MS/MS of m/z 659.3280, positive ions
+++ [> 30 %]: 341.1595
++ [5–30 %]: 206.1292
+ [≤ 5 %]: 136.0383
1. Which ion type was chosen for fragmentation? [2M+Na]+
2. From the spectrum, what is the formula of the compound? C16H22N4O3
3. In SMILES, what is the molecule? COCc1cc(C(=O)Nc2cc(CC3CCCCC3)n[nH]2)no1
4. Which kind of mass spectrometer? Bruker timsTOF Pro 2
5. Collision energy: 60 eV
6. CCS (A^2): 272.9
